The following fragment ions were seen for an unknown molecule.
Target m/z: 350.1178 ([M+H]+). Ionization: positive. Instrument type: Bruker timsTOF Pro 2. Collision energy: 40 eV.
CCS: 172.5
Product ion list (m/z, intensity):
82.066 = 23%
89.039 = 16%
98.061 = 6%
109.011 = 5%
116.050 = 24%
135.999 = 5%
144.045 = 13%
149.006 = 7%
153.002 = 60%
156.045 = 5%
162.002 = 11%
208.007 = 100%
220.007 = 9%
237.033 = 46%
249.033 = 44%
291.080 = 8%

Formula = C16H19N3O4S
Smiles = CNC(=O)C1CCN(S(=O)(=O)c2ccccc2-c2ccno2)CC1
